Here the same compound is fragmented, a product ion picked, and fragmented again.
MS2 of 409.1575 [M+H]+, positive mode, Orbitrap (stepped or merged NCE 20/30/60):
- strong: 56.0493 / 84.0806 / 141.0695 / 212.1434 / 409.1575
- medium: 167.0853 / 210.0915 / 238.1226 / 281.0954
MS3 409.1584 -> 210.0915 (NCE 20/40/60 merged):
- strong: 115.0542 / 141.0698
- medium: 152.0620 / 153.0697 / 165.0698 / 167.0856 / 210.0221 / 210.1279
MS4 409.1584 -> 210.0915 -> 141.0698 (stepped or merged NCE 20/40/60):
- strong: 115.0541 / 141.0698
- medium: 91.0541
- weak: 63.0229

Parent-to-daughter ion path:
C23H25N2O3S+ -(C9H13NO2S)-> C14H12NO+ -(C3H3NO)-> C11H9+
{"formula": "C23H24N2O3S", "smiles": "CS(=O)(=O)c1cccc(NC(=O)N2CCC(c3cccc4ccccc34)CC2)c1"}
